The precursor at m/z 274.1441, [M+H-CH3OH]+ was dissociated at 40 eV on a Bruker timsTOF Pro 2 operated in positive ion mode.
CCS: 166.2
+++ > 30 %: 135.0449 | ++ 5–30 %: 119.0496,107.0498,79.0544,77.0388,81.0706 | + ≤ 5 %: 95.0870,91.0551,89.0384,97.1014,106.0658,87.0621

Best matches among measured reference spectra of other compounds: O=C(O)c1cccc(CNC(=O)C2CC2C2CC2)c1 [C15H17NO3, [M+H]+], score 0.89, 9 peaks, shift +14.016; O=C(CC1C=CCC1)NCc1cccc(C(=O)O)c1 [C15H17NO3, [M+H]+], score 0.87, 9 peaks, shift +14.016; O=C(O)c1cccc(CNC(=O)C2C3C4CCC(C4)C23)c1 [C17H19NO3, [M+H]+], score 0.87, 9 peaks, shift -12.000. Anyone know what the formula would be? C17H23NO4. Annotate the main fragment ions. 135.0449 C8H7O2+, 119.0496 C8H7O+, 107.0498 C7H7O+, 79.0544 C6H7+, 77.0388 C6H5+. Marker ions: 91.0551 = benzyl/tropylium; 77.0388 = phenyl. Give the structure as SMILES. C1C(CC(=O)NCc2cccc(C(=O)O)c2)CCCC1OC. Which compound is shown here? 3-{[2-(3-methoxycyclohexyl)acetamido]methyl}benzoic acid.
